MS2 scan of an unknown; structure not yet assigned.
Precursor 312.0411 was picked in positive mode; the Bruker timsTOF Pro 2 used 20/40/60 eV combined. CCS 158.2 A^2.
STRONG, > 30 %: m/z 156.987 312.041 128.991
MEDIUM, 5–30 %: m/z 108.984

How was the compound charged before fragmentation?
[M+H]+
Candidate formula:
C12H10ClF4NO2
Can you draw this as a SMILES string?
O=C(c1ccc(F)cc1Cl)N1CCC(O)(C(F)(F)F)C1
Exam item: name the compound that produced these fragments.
1-(2-chloro-4-fluorobenzoyl)-3-(trifluoromethyl)pyrrolidin-3-ol
